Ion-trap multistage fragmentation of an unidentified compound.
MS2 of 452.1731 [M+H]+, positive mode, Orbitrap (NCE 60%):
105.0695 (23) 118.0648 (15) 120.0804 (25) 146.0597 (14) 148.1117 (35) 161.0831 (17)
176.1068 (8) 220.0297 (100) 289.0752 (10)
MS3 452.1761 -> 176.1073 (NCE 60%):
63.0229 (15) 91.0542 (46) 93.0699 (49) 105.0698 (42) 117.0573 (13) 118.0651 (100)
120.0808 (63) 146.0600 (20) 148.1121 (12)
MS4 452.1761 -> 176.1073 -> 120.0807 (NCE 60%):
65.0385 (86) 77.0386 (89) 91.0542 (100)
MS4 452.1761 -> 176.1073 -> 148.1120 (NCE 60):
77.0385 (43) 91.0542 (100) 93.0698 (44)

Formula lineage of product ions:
C23H26N5O3S+ -(C12H12N4O2S)-> C11H14NO+ -(C3H4O)-> C8H10N+
C23H26N5O3S+ -(C12H12N4O2S)-> C11H14NO+ -(CO)-> C10H14N+
State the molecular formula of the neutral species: C23H25N5O3S
What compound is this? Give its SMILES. c1c(OC)c(OC)cc2c1nc(SCC(=O)N(CC)c1cccc(C)c1)n1nc(C)nc21
